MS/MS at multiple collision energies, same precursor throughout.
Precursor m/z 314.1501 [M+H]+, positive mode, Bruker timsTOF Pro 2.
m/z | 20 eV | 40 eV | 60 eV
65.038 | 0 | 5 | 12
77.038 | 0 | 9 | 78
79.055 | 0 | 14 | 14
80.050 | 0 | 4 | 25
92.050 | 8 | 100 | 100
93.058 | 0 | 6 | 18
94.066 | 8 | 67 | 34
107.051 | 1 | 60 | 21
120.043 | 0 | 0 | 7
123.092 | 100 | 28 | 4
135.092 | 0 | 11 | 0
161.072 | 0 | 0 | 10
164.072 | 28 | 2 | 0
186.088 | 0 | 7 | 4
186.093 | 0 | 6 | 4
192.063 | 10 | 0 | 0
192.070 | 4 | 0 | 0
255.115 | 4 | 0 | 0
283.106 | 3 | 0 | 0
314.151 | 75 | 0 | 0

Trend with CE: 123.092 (C7H11N2+) dominant early, 92.050 (C6H6N+) dominant late.
For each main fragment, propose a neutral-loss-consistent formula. 164.072 C9H10NO2+, 135.092 C8H11N2+, 123.092 C7H11N2+, 107.051 C7H7O+, 94.066 C6H8N+, 93.058 C6H7N+, 92.050 C6H6N+, 80.050 C5H6N+
Molecular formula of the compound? C17H19N3O3
What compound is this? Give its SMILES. CN(Cc1cccnc1)C(=O)CNC(=O)COc1ccccc1
Molecule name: N-({methyl[(pyridin-3-yl)methyl]carbamoyl}methyl)-2-phenoxyacetamide
